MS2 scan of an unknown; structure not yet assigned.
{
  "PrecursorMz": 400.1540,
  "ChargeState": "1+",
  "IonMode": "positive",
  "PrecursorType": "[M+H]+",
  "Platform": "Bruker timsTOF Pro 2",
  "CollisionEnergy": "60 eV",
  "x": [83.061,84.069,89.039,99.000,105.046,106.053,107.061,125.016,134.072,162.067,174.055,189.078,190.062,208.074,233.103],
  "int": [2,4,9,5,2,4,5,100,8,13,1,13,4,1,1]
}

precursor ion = C20H23ClN5O2+
formula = C20H22ClN5O2
smiles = Cc1cc(C(=O)N2CCN(Cc3ccccc3Cl)CC2)c2c(=O)[nH]n(C)c2n1
